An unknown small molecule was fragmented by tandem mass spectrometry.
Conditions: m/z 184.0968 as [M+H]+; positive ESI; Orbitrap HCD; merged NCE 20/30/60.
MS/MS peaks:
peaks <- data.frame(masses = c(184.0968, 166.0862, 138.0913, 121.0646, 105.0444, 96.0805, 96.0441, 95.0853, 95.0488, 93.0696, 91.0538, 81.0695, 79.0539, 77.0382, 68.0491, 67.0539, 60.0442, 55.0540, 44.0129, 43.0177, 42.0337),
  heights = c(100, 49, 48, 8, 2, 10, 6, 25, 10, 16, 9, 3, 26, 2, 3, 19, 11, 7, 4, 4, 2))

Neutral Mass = 183.0895
Precursor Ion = C9H14NO3+
Fragments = 166.0862 C9H12NO2+; 138.0913 C8H12NO+; 95.0853 C7H11+; 79.0539 C6H7+; 67.0539 C5H7+
Formula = C9H13NO3
Rdbe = 4
Groups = carboxylic acid, lactam
Smiles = C1(C(=O)O)CCC2CC(=O)NC2C1
